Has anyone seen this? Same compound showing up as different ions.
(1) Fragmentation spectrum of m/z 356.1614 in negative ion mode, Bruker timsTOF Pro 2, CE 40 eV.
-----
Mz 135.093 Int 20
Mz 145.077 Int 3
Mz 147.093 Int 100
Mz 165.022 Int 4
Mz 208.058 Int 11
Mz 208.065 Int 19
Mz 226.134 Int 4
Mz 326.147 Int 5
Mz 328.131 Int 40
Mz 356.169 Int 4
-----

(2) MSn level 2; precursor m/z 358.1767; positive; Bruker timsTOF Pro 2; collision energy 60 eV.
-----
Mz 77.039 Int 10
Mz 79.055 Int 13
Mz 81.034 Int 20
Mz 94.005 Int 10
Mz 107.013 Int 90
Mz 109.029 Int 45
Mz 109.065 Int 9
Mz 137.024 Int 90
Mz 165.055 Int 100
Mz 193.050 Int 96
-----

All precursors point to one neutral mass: 357.1687 from 356.1614 as [M-H]-; 357.1694 from 358.1767 as [M+H]+.
Predicted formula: C19H23N3O4. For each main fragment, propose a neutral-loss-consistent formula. from the [M-H]- precursor, 326.147 C18H20N3O3-, 226.134 C14H16N3-, 208.058 C10H10NO4-, 147.093 C9H11N2-, 135.093 C8H11N2-. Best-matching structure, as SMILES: c12cc(C(=O)N3CCC(Cc4ncc[nH]4)CC3)cc(OC)c1OCCO2.
